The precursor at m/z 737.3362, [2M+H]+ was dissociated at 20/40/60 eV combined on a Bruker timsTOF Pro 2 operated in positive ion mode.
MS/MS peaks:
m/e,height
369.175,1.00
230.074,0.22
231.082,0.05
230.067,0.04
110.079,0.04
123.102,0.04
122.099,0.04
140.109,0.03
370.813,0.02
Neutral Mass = 368.1649
Formula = C20H21FN4O2
Rdbe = 12
Smiles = c1cc(Oc2ccc(-c3noc(CCC4CCNCC4)n3)cn2)ccc1F
